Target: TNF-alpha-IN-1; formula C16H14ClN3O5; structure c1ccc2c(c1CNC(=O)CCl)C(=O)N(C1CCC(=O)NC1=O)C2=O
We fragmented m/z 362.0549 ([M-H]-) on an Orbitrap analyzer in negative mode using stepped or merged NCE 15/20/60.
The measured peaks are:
+++ (over 30%): [362.0530 [C16H13ClN3O5-], 326.0768 [C16H12N3O5-], 283.0713 [C15H11N2O4-], 41.9981 [CNO-]]
++ (5 to 30%): [319.0482 [C15H12ClN2O4-], 185.0342, 173.0354 [C9H5N2O2-], 61.9879]
